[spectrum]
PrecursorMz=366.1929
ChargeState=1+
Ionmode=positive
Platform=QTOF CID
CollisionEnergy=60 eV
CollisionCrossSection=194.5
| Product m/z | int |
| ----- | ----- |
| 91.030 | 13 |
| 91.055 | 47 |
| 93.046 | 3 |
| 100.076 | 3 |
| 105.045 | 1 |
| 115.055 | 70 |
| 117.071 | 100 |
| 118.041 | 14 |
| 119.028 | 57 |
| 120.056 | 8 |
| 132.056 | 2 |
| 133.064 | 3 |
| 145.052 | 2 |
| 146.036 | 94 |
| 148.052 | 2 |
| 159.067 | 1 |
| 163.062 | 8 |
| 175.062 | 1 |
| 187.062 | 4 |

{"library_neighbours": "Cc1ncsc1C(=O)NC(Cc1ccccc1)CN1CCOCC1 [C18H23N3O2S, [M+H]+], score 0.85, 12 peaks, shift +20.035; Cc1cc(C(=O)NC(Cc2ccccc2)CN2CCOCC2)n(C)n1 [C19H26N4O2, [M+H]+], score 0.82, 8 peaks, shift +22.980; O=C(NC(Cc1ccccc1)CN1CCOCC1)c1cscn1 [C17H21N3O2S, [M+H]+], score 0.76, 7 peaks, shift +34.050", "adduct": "[M+H]+", "candidate_formulas": "C20H23N5O2 (+1.2 ppm), C12H24F5N5O2 (+1.7 ppm), C14H25F2N5O4 (-5.0 ppm), C11H26F3N5O5 (-8.2 ppm), C25H23N3 (-9.8 ppm); 42 CHNOPSFCl formulas within 10 ppm", "formula": "C20H23N5O2", "diagnostic_ions": "100.076 = methylene-morpholinium, 91.055 = benzyl/tropylium", "smiles": "O=C(NC(Cc1ccccc1)CN1CCOCC1)c1ccc2nncn2c1"}
